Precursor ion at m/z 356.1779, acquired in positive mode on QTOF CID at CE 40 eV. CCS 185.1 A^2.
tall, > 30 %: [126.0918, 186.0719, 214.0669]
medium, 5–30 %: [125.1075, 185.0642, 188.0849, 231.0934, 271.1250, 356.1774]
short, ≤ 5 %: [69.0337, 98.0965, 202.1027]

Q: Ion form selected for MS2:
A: [M+H]+
Q: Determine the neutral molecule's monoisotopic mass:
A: 355.1696
Q: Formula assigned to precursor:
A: C20H23FN3O2+
Q: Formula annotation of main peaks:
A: 231.0934 C13H12FN2O+; 214.0669 C13H9FNO+; 186.0719 C12H9FN+; 185.0642 C12H8FN+; 126.0918 C7H12NO+
Q: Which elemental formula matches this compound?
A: C20H22FN3O2
Q: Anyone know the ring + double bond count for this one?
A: 11
Q: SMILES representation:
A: CC(CN1CCCC1=O)NC(=O)c1cc(C2CC2)nc2ccc(F)cc12
